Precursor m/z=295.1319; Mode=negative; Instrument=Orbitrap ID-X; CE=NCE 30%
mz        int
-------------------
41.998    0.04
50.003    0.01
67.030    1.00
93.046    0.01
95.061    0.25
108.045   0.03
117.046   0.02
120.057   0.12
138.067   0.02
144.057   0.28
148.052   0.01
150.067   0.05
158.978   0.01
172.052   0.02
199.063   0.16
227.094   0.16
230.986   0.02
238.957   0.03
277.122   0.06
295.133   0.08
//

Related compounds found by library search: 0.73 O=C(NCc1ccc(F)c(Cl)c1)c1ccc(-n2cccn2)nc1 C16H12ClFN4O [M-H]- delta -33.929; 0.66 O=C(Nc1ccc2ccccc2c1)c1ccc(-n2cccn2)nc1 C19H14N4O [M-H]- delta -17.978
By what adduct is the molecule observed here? [M-H]-
What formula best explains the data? C15H16N6O
Mass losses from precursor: H2O (water) to 277.122
List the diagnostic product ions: 41.998 = cyanate
Functional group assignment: amide, pyridine, imidazole, pyrazole
Translate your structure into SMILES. CCc1cc(C(=O)NCc2cccnc2-n2ccnc2)n[nH]1
